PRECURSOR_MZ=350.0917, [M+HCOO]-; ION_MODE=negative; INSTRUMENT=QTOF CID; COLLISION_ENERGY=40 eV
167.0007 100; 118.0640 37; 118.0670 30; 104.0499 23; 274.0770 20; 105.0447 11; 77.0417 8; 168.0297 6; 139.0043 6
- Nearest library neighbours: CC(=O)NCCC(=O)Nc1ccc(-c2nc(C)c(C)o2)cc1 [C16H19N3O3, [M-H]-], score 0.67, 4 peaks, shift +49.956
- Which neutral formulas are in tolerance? C7H18Cl2FN7O (+0.3 ppm), C8H16ClN9S (-1.0 ppm), C15H16ClN3O2 (+1.3 ppm), C7H20ClN5O4S (+3.4 ppm), C21H11N3 (-5.9 ppm); 50 CHNOPSFCl formulas within 10 ppm
- Give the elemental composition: C15H16ClN3O2
- What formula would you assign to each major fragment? 274.0770 C14H13ClN3O-; 167.0007 C7H4ClN2O-; 118.0670 C8H8N-; 105.0447 C6H5N2-; 104.0499 C7H6N-
- Putative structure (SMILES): O=C(NCc1ccc(Cl)cn1)NC(CO)c1ccccc1
- Which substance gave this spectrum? 3-[(5-chloropyridin-2-yl)methyl]-1-[(1S)-2-hydroxy-1-phenylethyl]urea
